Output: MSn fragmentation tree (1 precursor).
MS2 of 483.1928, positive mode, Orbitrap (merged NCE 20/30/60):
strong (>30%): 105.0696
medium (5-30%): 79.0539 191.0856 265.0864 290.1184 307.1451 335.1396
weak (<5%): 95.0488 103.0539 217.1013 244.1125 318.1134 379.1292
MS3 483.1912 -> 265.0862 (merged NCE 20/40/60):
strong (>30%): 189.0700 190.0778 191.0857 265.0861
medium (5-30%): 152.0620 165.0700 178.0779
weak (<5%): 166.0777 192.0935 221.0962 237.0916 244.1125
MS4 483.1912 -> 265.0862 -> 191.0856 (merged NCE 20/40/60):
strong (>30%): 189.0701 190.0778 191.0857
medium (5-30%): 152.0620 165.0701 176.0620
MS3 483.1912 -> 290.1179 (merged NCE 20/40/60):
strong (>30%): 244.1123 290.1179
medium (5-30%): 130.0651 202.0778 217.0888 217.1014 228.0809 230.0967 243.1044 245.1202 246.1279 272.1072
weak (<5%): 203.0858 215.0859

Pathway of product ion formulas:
C29H27N2O5+ -(C10H11NO3)-> C19H16NO2+
Q: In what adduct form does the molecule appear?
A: [M+H]+
Q: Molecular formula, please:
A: C29H26N2O5
Q: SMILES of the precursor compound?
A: Cc1noc(-c2ccc(-c3ccc(C4(C(=O)O)CC4)cc3)cc2)c1NC(=O)OC(C)c1ccccc1
